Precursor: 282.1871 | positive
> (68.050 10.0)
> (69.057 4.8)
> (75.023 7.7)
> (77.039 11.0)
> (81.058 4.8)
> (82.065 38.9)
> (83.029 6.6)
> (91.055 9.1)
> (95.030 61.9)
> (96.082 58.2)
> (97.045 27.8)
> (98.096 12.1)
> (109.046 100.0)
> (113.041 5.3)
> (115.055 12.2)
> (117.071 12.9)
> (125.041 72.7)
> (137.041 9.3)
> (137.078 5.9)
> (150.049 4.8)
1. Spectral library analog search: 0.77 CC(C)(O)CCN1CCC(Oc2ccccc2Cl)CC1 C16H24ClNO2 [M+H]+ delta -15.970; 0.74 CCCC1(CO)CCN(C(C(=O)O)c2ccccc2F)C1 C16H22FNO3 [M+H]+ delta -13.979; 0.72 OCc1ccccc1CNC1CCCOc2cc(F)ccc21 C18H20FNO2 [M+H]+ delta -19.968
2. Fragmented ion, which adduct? [M+H]+
3. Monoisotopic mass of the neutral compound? 281.1791
4. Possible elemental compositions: C16H24FNO2 (+2.5 ppm), C8H23N7O4 (-4.7 ppm), C19H23NO (+6.6 ppm), C9H21F2N7O (+8.0 ppm); 10 CHNOPSFCl formulas within 10 ppm
5. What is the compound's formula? C16H24FNO2
6. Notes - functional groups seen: alcohol, tertiary amine, benzene ring, piperidine, aryl fluoride
7. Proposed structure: CC(C)(O)CCN1CCC(Oc2cccc(F)c2)CC1
8. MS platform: Bruker timsTOF Pro 2
9. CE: 60 eV
10. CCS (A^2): 169.7
